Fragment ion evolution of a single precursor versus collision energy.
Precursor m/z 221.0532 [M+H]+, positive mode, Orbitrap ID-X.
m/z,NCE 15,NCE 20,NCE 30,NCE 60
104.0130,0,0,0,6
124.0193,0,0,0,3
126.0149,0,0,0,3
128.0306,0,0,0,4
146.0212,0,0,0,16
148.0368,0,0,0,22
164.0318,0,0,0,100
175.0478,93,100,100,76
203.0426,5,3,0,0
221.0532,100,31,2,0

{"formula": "C8H7F3N2O2", "smiles": "O=C(O)CNc1ccc(C(F)(F)F)cn1"}
